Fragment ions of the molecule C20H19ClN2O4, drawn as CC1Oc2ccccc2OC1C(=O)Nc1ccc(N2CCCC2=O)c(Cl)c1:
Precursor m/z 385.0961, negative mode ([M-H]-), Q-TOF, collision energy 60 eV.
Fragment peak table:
- Abundant (> 30 %): 93.0350 [C6H5O-]	108.0228	109.0300 [C6H5O2-]
- Less abundant (5–30 %): 121.0295 [C7H5O2-]
- Low abundance (≤ 5 %): 173.0719 [C10H9N2O-]	209.0481 [C10H10ClN2O-]
CCS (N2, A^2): 200.1
